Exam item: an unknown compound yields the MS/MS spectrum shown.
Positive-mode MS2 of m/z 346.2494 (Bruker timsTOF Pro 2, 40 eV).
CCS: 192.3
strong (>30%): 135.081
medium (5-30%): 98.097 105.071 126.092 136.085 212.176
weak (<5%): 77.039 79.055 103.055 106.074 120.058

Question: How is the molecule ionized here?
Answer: [M+H]+
Question: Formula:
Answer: C20H31N3O2
Question: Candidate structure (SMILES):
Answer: COc1ccccc1C(C)N1CCN(C(=O)C2CCCN(C)C2)CC1
